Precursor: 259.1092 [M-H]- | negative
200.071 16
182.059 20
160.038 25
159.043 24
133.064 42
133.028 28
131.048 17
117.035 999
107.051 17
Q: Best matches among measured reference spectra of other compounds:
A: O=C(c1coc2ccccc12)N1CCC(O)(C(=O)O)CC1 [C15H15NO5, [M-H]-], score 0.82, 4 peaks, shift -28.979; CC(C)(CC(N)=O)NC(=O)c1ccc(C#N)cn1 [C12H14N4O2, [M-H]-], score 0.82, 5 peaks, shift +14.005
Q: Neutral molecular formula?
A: C14H16N2O3
Q: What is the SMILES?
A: c12ccccc1c(C(=O)NC(C)(C)CC(N)=O)co2
Q: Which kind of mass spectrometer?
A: Bruker timsTOF Pro 2
Q: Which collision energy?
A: 40 eV
Q: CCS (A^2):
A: 160.5
